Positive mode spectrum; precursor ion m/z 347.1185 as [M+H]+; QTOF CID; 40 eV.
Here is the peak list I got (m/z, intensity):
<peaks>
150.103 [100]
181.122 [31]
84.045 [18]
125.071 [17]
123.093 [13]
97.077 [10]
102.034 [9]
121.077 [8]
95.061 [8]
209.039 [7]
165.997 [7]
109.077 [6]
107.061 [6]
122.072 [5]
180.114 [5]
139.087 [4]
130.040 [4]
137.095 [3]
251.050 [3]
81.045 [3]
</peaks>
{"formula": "C16H18N4O3S", "smiles": "CCn1cc(C2CN(S(=O)(=O)c3ccccc3C#N)CCO2)cn1"}
